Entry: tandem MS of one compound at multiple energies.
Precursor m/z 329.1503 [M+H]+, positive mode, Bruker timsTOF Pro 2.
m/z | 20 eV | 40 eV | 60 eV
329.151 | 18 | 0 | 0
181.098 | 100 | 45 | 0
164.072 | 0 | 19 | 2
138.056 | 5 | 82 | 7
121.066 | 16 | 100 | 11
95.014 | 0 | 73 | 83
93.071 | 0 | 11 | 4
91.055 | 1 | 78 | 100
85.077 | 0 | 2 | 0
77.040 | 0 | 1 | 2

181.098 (C9H13N2O2+) is most intense at low collision energy but is overtaken by 91.055 (C7H7+) at high collision energy.
fragments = 181.098 C9H13N2O2+; 164.072 C9H10NO2+; 138.056 C7H8NO2+; 121.066 C8H9O+; 95.014 C5H3O2+; 93.071 C7H9+; 91.055 C7H7+
formula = C18H20N2O4
smiles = COc1ccccc1CC(=O)N1CCN(C(=O)c2ccco2)CC1
